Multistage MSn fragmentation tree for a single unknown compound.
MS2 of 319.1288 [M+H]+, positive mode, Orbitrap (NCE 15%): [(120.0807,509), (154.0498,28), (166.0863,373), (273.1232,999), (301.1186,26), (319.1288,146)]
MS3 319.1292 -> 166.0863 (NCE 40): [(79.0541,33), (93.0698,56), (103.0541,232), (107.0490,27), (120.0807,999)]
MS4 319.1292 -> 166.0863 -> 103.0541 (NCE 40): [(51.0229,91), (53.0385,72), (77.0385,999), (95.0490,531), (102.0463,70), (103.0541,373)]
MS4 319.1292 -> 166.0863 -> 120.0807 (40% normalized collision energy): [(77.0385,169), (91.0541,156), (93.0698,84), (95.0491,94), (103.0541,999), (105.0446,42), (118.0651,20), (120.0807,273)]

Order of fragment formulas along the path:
C16H19N2O5+ -(C7H7NO3)-> C9H12NO2+ -(CH5NO2)-> C8H7+
C16H19N2O5+ -(C7H7NO3)-> C9H12NO2+ -(CH2O2)-> C8H10N+
FORMULA: C16H18N2O5
SMILES: COc1cc(CCC(=O)NC(Cc2ccccc2)C(=O)O)on1
